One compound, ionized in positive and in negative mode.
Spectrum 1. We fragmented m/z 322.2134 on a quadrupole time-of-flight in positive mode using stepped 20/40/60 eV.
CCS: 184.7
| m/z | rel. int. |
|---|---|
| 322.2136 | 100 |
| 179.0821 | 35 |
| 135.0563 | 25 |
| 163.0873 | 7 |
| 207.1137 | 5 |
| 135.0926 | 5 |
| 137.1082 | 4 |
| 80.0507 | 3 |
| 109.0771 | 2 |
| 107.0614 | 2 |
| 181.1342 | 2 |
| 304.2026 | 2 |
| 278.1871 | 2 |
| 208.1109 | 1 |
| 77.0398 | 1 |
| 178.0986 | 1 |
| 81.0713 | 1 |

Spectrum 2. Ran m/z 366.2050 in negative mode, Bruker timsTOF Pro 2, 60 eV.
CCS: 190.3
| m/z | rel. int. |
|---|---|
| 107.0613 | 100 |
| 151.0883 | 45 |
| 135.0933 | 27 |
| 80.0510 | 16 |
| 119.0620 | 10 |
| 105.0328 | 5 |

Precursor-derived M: 321.2061 from 322.2134 as [M+H]+, 321.2068 from 366.2050 as [M+HCOO]-.
Formula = C17H27N3O3
Fragments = from the [M+H]+ precursor, 207.1137 C11H15N2O2+, 179.0821 C9H11N2O2+, 163.0873 C9H11N2O+, 135.0926 C8H11N2+, 135.0563 C7H7N2O+
Smiles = CCn1nc2c(c1C(=O)NCCC1CC(O)C1)CC(C)OC2C
